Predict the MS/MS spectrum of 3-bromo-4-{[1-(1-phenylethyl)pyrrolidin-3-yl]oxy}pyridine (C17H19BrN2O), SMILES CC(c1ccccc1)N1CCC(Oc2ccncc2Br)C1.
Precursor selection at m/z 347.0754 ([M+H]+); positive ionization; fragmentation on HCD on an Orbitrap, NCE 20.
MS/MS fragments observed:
347.0745 143 C17H20BrN2O+
278.0175 97
243.0127 812 C9H12BrN2O+
173.9548 298 C5H5BrNO+
105.0696 999 C8H9+
70.0649 158 C4H8N+
